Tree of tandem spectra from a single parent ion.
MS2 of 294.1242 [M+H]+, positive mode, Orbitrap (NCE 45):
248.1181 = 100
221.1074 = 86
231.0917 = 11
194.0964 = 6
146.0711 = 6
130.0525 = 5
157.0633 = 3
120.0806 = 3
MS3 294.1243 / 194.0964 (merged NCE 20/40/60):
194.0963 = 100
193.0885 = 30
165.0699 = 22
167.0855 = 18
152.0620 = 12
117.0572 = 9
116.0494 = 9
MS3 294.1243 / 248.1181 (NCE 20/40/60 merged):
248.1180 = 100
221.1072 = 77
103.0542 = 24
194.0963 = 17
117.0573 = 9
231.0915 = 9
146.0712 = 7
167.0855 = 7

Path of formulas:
C17H16N3O2+, minus CH2O2 gives C16H14N3+
Provide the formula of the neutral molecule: C17H15N3O2
Can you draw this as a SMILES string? O=C(O)C(Cc1ccccc1)Nc1ncnc2ccccc12
Substance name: 3-phenyl-2-[(quinazolin-4-yl)amino]propanoicacid
